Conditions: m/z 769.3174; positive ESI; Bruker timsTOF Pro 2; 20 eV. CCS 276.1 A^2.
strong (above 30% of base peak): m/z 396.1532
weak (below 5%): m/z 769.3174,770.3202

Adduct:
[2M+Na]+
From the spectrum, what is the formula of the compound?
C19H23N3O5
Elemental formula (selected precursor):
C38H46N6NaO10+
